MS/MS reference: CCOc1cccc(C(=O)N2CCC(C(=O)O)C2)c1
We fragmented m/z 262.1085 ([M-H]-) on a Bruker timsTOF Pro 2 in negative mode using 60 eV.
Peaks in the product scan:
s (over 30%): [92.027 [C6H4O-]]
m (5 to 30%): [159.045 [C10H7O2-]; 148.041 [C8H6NO2-]; 146.026 [C8H4NO2-]; 117.024 [C7H3NO-]; 102.035 [C7H4N-]]
w (up to 5%): [158.040 [C10H6O2-]; 146.061 [C9H8NO-]; 121.064; 118.031 [C7H4NO-]]
CCS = 173.5
